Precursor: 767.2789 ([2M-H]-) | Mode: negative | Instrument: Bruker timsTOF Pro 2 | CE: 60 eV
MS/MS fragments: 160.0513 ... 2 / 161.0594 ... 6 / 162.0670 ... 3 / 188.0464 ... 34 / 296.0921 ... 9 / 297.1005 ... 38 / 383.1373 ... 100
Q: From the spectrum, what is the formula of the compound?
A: C19H20N4O5
Q: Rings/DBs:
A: 12
Q: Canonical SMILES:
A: Cc1[nH]c2ccnn2c(=O)c1CC(=O)Nc1ccc(OCCCC(=O)O)cc1
